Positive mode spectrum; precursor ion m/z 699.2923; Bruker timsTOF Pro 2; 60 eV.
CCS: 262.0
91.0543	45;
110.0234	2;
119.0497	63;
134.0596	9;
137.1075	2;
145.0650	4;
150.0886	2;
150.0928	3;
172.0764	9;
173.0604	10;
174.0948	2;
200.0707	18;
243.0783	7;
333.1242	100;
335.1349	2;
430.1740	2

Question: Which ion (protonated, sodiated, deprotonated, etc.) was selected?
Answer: [2M+H]+
Question: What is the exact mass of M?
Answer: 349.1426
Question: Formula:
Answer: C20H19N3O3
Question: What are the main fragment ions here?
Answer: 333.1242 C20H17N2O3+, 243.0783 C13H11N2O3+, 200.0707 C12H10NO2+, 150.0928 C9H12NO+, 134.0596 C8H8NO+, 119.0497 C8H7O+, 91.0543 C7H7+
Question: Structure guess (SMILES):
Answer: Cc1ncoc1C(=O)N(Cc1ccccc1)Cc1cccc(C(N)=O)c1
